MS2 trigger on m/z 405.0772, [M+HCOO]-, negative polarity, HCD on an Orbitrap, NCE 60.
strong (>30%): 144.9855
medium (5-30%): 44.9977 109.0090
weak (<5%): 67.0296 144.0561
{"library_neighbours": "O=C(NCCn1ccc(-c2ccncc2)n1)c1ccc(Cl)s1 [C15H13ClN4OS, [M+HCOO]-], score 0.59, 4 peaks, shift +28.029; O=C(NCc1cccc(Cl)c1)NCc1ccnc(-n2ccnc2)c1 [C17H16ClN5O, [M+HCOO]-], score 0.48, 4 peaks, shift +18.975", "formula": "C17H14ClFN4O2", "fragments": "144.0561 C8H6N3-; 109.0090 C6H2FO-", "smiles": "O=C(COc1ccc(F)cc1Cl)NCc1ccc(-n2ccnc2)nc1"}
